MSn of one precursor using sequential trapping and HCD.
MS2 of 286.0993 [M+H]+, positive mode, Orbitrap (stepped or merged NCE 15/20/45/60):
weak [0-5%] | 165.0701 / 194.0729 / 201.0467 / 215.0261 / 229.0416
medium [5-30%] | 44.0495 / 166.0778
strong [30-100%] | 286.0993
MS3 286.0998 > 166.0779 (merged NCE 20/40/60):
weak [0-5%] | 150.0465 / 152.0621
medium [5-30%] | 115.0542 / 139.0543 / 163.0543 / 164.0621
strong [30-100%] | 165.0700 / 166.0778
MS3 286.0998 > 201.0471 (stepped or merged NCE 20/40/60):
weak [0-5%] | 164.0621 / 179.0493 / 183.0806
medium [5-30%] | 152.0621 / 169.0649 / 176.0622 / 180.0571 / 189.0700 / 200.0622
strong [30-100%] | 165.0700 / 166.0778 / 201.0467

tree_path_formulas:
C17H17ClNO+ -(C4H7ClNO)-> C13H10+
C17H17ClNO+ -(C4H7NO)-> C13H10Cl+
Give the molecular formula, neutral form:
C17H16ClNO
SMILES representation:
CN1CC2c3ccccc3Oc3ccc(Cl)cc3C2C1
Identity:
Asenapine
